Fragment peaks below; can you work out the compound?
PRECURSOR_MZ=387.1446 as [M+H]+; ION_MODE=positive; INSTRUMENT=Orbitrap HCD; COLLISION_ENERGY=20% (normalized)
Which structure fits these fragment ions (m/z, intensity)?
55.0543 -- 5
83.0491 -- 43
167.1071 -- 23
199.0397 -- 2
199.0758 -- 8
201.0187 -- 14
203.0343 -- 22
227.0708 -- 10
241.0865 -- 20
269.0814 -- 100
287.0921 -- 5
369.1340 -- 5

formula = C21H22O7
smiles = CC=C(C)C(=O)OC(C)(C)C(O)COc1c2occc2cc2ccc(=O)oc12
